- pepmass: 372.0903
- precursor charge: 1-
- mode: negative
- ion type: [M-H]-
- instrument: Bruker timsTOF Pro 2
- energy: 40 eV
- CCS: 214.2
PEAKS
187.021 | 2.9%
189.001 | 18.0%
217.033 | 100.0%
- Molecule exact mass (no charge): 373.0984
- Calculated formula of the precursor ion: C19H18NO5S-
- Interpreted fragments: 217.033 C12H9O2S-, 189.001 C10H5O2S-
- What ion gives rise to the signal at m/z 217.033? C12H9O2S-
- Name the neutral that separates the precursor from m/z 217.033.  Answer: C7H9NO3
- What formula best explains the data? C19H19NO5S
- How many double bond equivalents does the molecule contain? 11
- Functional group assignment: carboxylic acid; amide; benzene ring; pyrrolidine; thiophene
- Assigned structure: CC1(C(=O)O)CCN(C(=O)c2ccc(-c3ccc4c(c3)OCCO4)s2)C1
